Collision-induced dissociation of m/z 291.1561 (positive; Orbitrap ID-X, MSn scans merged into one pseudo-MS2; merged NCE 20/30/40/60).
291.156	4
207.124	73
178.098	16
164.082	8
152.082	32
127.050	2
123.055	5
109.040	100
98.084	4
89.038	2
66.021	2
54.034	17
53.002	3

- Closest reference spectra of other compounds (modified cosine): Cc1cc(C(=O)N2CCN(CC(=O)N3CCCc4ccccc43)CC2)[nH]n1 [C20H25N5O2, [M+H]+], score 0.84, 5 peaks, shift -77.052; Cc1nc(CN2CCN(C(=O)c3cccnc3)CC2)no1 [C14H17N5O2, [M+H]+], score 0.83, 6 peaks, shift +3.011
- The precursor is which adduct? [M+H]+
- Best-fit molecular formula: C13H18N6O2
- Top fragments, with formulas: 207.124 C10H15N4O+, 178.098 C9H12N3O+, 164.082 C8H10N3O+, 152.082 C7H10N3O+, 123.055 C6H7N2O+, 109.040 C5H5N2O+, 98.084 C5H10N2+, 54.034 C3H4N+
- Annotated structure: Cc1nc(CN2CCN(C(=O)c3ccnn3C)CC2)no1
